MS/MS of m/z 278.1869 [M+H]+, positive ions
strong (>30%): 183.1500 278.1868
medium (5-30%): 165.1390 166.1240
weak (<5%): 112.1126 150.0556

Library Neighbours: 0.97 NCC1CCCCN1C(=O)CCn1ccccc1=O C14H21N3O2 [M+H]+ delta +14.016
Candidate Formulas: C15H23N3O2 (+2.2 ppm), C14H28ClNO2 (-4.4 ppm), C10H24ClN7 (+5.2 ppm), C8H20FN9O (+7.7 ppm); 7 CHNOPSFCl formulas within 10 ppm
Formula: C15H23N3O2
Fragments: 183.1500 C10H19N2O+; 166.1240 C10H16NO+; 165.1390 C10H17N2+; 150.0556 C8H8NO2+
Rdbe: 6
Name: 1-{3-[2-(aminomethyl)-3-methylpiperidin-1-yl]-3-oxopropyl}-1,2-dihydropyridin-2-one
Smiles: CC1CCCN(C(=O)CCn2ccccc2=O)C1CN
Instrument: Bruker timsTOF Pro 2
Collision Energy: 20 eV
Ccs: 159.9
